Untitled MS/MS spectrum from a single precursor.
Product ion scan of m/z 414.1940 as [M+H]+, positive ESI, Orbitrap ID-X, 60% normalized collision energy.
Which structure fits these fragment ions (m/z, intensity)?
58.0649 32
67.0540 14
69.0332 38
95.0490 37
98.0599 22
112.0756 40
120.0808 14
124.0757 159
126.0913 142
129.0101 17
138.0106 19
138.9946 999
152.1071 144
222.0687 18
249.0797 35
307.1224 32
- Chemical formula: C23H28ClN3O2
- Please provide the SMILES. CN(CCCNC(=O)C1CCCN(C(=O)c2cccc(Cl)c2)C1)c1ccccc1
